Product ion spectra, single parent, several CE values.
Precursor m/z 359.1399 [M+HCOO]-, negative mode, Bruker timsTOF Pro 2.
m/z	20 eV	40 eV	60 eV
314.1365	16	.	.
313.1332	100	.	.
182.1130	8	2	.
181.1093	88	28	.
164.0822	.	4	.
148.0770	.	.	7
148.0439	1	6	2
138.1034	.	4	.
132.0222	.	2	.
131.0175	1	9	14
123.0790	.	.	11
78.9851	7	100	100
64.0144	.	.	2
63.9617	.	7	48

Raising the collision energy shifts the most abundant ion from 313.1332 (C13H21N4O3S-) to 78.9851 (CH3O2S-).
{"formula": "C13H22N4O3S", "smiles": "CC(C)c1nn(C)cc1NC(=O)NC1(C)CCS(=O)(=O)C1", "name": "1-(3-methyl-1,1-dioxo-1lambda6-thiolan-3-yl)-3-[1-methyl-3-(propan-2-yl)-1H-pyrazol-4-yl]urea"}
